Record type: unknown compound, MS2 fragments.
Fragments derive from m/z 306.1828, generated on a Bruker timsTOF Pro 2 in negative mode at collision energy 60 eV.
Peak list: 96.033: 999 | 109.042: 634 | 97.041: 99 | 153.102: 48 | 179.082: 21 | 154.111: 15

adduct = [M-H]-
formula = C16H25N3O3
smiles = CC(C)Cn1[nH]c(CC(=O)NC2CC(O)C23CCC3)cc1=O
